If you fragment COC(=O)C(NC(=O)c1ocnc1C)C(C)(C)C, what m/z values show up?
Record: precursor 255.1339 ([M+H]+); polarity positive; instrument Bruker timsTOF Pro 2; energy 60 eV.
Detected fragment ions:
strong (>30%): 82.0288 [C4H4NO+] 84.0445 [C4H6NO+] 110.0238 [C5H4NO2+]
medium (5-30%): 69.0708 [C5H9+] 83.0362 [C4H5NO+] 86.0977 [C5H12N+] 106.0667 109.0400 [C5H5N2O+]
weak (<5%): 70.0272 79.0540 [C6H7+] 91.0533 107.0742
CCS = 166.8
